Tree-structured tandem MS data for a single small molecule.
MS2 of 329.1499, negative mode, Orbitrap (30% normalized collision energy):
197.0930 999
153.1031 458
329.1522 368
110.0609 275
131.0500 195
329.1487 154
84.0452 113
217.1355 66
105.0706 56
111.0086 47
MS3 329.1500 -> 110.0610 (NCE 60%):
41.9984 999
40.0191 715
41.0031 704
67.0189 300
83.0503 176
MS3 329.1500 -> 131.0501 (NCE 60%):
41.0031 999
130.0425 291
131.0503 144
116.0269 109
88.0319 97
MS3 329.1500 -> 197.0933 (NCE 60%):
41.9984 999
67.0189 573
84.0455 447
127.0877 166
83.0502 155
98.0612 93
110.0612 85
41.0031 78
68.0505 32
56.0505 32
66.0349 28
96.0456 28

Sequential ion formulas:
C18H21N2O4- -(C12H13NO3)-> C6H8NO-
C18H21N2O4- -(C9H14N2O3)-> C9H7O-
C18H21N2O4- -(C9H8O)-> C9H13N2O3-
{"adduct": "[M-H]-", "formula": "C18H22N2O4", "smiles": "Cc1ccc(CC(=O)N2CCN(C(=O)C3CC3C(=O)O)CC2)cc1"}
